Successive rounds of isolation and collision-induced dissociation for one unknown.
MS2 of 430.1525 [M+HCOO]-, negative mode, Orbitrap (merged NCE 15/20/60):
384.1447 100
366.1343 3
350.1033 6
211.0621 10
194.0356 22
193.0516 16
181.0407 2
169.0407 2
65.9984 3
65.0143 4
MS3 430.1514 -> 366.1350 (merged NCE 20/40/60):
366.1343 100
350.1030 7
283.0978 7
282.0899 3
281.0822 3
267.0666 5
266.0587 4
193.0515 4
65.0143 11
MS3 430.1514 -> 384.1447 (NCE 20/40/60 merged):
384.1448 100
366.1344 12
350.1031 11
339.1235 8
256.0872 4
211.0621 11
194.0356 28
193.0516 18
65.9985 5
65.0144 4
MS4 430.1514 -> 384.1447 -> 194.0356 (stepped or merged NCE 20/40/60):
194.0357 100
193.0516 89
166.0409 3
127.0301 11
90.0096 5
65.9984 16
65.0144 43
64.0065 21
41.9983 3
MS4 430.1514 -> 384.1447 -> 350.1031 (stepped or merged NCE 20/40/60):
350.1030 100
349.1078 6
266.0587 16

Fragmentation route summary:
C23H20N5O4- -(CH4O3)-> C22H16N5O-
C23H20N5O4- -(CH2O2)-> C22H18N5O2- -(C11H14N2O)-> C11H4N3O-
C23H20N5O4- -(CH2O2)-> C22H18N5O2- -(CH6O)-> C21H12N5O-
1. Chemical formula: C22H19N5O2
2. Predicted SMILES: Cc1ccc(C(=O)NC2CC2)cc1-n1ncc(C(=O)c2cccc(C#N)c2)c1N
3. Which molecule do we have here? Acumapimod
